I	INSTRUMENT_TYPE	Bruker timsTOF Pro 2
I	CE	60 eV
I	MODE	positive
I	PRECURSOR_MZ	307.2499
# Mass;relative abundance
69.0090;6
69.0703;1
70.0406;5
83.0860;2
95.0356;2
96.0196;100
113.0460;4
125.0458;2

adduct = [M+H]+
formula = C17H30N4O
smiles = CCCC1(CCC)CCCN1C(=O)c1ncn(C(C)(C)C)n1
